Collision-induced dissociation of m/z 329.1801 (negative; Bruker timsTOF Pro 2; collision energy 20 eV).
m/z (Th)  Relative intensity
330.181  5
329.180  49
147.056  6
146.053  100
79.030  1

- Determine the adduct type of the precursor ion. [M-H]-
- Formula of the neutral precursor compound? C15H24F2N4O2
- Proposed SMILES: COCCC1(CNC(=O)Nc2cnn(CC(F)F)c2)CCCC1
